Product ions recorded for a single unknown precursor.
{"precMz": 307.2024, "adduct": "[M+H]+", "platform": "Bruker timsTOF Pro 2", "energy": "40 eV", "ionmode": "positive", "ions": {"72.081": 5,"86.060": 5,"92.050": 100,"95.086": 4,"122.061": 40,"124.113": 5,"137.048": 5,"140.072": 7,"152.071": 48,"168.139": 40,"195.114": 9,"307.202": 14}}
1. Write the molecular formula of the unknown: C17H26N2O3
2. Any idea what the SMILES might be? C1OCCN(Cc2nccc(OC)c2OC)CC12CCCC2
3. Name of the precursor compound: 10-[(3,4-dimethoxypyridin-2-yl)methyl]-7-oxa-10-azaspiro[4.6]undecane
